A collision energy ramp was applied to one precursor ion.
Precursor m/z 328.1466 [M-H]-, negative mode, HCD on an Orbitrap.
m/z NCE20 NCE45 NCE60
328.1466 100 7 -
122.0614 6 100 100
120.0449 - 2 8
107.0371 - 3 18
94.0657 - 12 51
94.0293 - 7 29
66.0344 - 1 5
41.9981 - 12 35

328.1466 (C18H19FN3O2-) dominates at low energy and 122.0614 (C7H8NO-) at high energy.
Question: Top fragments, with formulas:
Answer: 122.0614 C7H8NO-, 107.0371 C6H5NO-, 94.0657 C6H8N-, 94.0293 C5H4NO-, 41.9981 CNO-
Question: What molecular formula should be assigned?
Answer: C18H20FN3O2
Question: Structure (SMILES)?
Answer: CCc1cc(C(=O)NC2CCN(c3ccccc3F)C2)cc(=O)[nH]1
